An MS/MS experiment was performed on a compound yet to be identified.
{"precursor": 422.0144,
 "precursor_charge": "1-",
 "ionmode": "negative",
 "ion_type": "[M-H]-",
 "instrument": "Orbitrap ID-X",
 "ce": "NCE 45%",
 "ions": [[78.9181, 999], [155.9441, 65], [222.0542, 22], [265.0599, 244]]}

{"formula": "C20H14BrN3O3", "name": "N-[3-(1,3-benzoxazol-2-yl)-4-hydroxy-5-methylphenyl]-5-bromonicotinamide", "smiles": "Cc1cc(NC(=O)c2cncc(Br)c2)cc(-c2nc3ccccc3o2)c1O"}
